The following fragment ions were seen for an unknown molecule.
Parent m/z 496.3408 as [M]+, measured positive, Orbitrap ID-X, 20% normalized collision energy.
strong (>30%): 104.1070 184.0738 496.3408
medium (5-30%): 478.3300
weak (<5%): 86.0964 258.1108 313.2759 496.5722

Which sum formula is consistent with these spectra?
C24H51NO7P+
Propose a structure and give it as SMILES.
CCCCCCCCCCCCCCCC(=O)OCC(O)COP(=O)(O)OCC[N+](C)(C)C
